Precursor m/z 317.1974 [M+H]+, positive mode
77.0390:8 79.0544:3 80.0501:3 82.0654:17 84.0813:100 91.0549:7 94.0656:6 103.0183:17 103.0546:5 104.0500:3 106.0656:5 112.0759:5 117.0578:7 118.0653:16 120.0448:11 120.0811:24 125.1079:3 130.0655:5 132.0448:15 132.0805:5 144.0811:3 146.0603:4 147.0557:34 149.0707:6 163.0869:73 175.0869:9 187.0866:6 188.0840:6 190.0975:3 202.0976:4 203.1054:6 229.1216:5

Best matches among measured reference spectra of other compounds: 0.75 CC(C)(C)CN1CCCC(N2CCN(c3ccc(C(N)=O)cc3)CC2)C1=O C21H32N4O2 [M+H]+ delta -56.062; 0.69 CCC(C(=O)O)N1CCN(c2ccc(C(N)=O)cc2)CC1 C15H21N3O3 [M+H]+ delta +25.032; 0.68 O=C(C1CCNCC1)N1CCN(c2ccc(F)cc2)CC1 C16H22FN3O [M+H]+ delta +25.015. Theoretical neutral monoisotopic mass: 316.1899. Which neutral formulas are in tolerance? C17H24N4O2 (+0.6 ppm), C12H27F3N4S (-2.3 ppm), C15H29N2O3P (-4.6 ppm), C11H26F2N4O4 (-6.6 ppm), C9H25FN6O5 (+9.7 ppm); 19 CHNOPSFCl formulas within 10 ppm. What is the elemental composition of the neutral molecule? C17H24N4O2. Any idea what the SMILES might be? CN1CCCC(N2CCN(c3ccc(C(N)=O)cc3)CC2)C1=O. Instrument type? Bruker timsTOF Pro 2. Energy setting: 60 eV. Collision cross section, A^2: 182.3.
